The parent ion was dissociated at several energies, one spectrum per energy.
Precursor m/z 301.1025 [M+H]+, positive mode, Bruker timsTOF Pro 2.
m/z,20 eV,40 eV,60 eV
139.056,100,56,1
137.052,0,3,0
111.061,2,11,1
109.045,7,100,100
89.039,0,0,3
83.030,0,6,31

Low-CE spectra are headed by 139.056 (C8H8FO+); high-CE spectra are headed by 109.045 (C7H6F+).
- Interpreted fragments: 139.056 C8H8FO+, 111.061 C7H8F+, 109.045 C7H6F+, 83.030 C5H4F+
- Determine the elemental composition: C13H17FN2O3S
- Canonical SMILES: S(CC(=O)NC(=O)NCC)Cc1cc(F)ccc1OC
